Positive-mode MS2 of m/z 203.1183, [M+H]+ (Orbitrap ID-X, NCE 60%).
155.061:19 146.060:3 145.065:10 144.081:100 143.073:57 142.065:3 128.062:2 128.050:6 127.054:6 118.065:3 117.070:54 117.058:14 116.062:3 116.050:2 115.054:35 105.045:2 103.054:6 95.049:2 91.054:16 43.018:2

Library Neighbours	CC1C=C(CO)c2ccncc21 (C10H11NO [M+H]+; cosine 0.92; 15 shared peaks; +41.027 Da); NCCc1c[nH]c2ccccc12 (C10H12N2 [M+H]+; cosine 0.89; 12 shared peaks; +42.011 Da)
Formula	C12H14N2O
Fragments	144.081 C10H10N+, 143.073 C10H9N+, 128.050 C9H6N+, 127.054 C10H7+, 117.058 C8H7N+, 115.054 C9H7+
Class	Indoles and derivatives / Indoles
Np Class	Alkaloids / Tryptophan alkaloids / Simple indole alkaloids
Name	N-Acetyltryptamine
Smiles	c1cccc2[nH]cc(CCNC(C)=O)c12
Reported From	Streptomyces xanthophaeus, Streptomyces djakartensis
